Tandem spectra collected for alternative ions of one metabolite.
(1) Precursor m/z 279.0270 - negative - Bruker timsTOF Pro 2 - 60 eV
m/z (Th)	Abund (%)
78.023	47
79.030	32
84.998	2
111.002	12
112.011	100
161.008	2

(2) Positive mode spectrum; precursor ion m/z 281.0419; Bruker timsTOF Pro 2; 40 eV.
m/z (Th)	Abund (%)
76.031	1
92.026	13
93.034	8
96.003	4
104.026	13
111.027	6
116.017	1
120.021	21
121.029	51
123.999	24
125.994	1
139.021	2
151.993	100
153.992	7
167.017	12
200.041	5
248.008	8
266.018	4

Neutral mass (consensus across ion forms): 280.0343 from 279.0270 as [M-H]-; 280.0346 from 281.0419 as [M+H]+
Formula	C12H12N2O2S2
Fragments	from the [M+H]+ precursor, 248.008 C11H8N2OS2+, 167.017 C8H7O2S+, 151.993 C7H4O2S+, 123.999 C6H4OS+, 104.026 C7H4O+
Smiles	Cc1cnc(NC(=O)c2ccc(S(C)=O)cc2)s1
